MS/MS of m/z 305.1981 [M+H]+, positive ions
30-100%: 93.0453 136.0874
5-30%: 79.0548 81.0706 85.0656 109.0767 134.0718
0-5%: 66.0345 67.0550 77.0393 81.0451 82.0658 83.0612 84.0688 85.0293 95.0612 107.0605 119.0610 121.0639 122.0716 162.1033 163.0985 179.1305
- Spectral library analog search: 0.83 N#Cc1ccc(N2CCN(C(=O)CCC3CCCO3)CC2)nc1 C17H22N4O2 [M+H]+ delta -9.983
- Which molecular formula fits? C16H24N4O2
- Contained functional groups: amide, piperazine
- Can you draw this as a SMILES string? Cc1nccnc1N1CCN(C(=O)CC2CCCCO2)CC1
- Which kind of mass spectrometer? Bruker timsTOF Pro 2
- Energy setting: 60 eV
- CCS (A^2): 176.6
